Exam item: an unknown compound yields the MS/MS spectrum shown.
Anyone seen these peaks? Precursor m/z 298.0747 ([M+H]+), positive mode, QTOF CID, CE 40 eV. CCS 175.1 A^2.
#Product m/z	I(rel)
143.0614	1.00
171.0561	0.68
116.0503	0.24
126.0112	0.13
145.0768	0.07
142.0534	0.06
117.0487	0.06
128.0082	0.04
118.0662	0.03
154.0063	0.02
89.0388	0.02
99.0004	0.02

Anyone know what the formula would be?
C16H12ClN3O
Structure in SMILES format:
O=C(Nc1ccccc1Cl)c1cccc(-n2cccn2)c1
Annotated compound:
N-(2-chlorophenyl)-3-(1H-pyrazol-1-yl)benzamide
